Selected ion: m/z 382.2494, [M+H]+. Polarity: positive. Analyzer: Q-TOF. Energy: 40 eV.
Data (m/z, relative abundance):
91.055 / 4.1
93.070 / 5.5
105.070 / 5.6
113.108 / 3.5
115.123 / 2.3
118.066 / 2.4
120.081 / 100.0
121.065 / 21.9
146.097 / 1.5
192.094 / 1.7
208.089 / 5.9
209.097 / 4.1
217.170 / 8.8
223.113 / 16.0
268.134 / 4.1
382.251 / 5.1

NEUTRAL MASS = 381.2416
PRECURSOR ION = C23H32N3O2+
FRAGMENTS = 268.134 C17H18NO2+, 223.113 C16H15O+, 217.170 C14H21N2+, 121.065 C8H9O+, 120.081 C8H10N+, 105.070 C8H9+, 93.070 C7H9+, 91.055 C7H7+
DIAGNOSTIC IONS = 91.055 = benzyl/tropylium
FORMULA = C23H31N3O2
RDBE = 10
GROUPS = amide, methoxy, tertiary amine, benzene ring, piperazine
SMILES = CCN1CCN(Cc2ccccc2CNC(=O)Cc2cccc(OC)c2)CC1
NAME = N-({2-[(4-ethylpiperazin-1-yl)methyl]phenyl}methyl)-2-(3-methoxyphenyl)acetamide
